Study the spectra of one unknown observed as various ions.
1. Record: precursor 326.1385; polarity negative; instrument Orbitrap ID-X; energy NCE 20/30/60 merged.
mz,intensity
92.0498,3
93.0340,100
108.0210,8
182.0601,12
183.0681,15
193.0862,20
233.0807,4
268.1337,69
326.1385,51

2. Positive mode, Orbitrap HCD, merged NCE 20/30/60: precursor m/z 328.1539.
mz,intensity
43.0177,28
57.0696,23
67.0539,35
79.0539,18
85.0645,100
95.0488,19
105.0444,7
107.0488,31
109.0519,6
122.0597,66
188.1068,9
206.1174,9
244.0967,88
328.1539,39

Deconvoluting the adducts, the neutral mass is 327.1458 from 326.1385 as [M-H]-, 327.1466 from 328.1539 as [M+H]+.
- Chemical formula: C19H21NO4
- Assign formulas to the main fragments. from the [M+H]+ precursor, 244.0967 C14H14NO3+, 122.0597 C7H8NO+, 107.0488 C7H7O+, 85.0645 C5H9O+, 67.0539 C5H7+
- Predicted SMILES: O=C(COc1ccccc1)Nc1cccc(OCC2CCCO2)c1
- Record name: 2-phenoxy-N-[3-(tetrahydro-2-furanylmethoxy)phenyl]acetamide
